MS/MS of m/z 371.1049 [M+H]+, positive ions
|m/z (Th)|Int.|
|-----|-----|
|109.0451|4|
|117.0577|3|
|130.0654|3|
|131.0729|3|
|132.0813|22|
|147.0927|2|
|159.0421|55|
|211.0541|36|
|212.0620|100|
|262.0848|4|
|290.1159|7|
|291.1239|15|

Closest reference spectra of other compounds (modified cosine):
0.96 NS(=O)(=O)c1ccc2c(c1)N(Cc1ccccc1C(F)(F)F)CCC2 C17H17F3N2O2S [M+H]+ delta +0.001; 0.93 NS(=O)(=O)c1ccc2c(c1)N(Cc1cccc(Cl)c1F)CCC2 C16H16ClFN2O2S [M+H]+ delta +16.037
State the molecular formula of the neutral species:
C17H17F3N2O2S
Major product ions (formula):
291.1239 C17H16F3N+, 159.0421 C8H6F3+, 132.0813 C9H10N+
Neutral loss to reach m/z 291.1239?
H2NO2S
Identity:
1-{[4-(trifluoromethyl)phenyl]methyl}-1,2,3,4-tetrahydroquinoline-7-sulfonamide
Inferred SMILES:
NS(=O)(=O)c1ccc2c(c1)N(Cc1ccc(C(F)(F)F)cc1)CCC2
Instrument:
Bruker timsTOF Pro 2
Energy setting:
40 eV
Collision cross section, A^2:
183.3
